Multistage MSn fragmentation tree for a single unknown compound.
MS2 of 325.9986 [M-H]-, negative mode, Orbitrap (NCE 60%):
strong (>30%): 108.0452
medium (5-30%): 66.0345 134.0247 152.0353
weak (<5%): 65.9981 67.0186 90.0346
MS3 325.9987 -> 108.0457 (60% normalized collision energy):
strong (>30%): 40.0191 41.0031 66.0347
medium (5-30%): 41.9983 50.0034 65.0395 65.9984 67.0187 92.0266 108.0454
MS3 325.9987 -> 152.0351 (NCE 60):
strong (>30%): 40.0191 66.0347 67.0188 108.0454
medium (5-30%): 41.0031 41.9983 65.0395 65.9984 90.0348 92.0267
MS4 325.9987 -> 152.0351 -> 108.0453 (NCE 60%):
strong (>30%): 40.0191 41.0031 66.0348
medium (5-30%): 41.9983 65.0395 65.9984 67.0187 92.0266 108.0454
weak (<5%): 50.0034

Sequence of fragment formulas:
C14H10Cl2NO4- -(C8H4Cl2O3)-> C6H6NO-
C14H10Cl2NO4- -(C7H4Cl2O)-> C7H6NO3- -(CO2)-> C6H6NO-
What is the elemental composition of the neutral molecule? C14H11Cl2NO4. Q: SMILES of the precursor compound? c1c(Cl)cc(Cl)c(O)c1CNc1ccc(C(=O)O)c(O)c1.
